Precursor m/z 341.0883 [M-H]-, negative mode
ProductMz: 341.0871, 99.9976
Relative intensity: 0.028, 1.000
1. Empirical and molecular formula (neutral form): C17H15FN4OS
2. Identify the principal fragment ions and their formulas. 99.9976 C2H2N3S-
3. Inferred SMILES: Cc1cc(NC(=O)c2ccccc2CSc2nnc[nH]2)ccc1F
4. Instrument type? Bruker timsTOF Pro 2
5. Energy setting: stepped 20/40/60 eV
6. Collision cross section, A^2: 179.0
